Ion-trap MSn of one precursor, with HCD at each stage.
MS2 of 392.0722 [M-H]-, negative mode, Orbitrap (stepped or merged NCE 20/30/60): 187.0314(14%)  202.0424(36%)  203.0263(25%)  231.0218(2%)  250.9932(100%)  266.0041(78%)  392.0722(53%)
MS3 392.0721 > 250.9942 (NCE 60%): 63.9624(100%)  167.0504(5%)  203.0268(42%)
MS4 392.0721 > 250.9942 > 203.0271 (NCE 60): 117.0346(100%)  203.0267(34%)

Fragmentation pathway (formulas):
C19H19ClNO4S- -(C7H11NO2)-> C12H8ClO2S- -(OS)-> C12H8ClO-
Q: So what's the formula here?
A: C19H20ClNO4S
Q: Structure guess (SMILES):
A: O=C(O)C1(NS(=O)(=O)c2ccc(-c3ccc(Cl)cc3)cc2)CCCCC1
